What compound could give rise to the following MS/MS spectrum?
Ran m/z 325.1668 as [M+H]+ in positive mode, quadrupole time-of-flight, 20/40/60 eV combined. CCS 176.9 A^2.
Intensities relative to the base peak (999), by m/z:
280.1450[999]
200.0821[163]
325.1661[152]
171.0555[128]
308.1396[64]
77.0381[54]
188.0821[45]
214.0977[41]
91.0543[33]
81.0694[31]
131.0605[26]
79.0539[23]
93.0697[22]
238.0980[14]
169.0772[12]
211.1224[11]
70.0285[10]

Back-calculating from [M+H]+, 325.1668 - 1.0073 yields a neutral mass of 324.1595 Da.
Formula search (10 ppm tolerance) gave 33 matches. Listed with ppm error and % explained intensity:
C10H22ClFN8O +1.9 ppm, 83%
C9H22FN8O2P +2.4 ppm, 96%
C18H20N4O2 +2.8 ppm, 94%
C10H21F5N4O2 +3.3 ppm, 80%
Fragment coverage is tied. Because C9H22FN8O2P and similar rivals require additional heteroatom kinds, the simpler C18H20N4O2 is chosen (+2.8 ppm; RDBE 11).
Fragments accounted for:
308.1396 C18H18N3O2+, loss of ammonia (H3N)
280.1450 C17H18N3O+, loss of formamide (or NH3 + CO) (CH3NO)
200.0821 C11H10N3O+, loss of C7H11NO
171.0555 C10H7N2O+, loss of C8H14N2O
77.0381 C6H5+, loss of C12H16N4O2; phenyl
Bond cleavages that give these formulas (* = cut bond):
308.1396 *C(=O)C1C2CCCC2CN1c1nccc(Oc2ccccc2)n1
280.1450 *C1C2CCCC2CN1c1nccc(Oc2ccccc2)n1
200.0821 *CN(*)c1nccc(Oc2ccccc2)n1
171.0555 *c1nccc(Oc2ccccc2)n1
Result: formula C18H20N4O2, SMILES C1(C(N)=O)C2CCCC2CN1c1nccc(Oc2ccccc2)n1
Note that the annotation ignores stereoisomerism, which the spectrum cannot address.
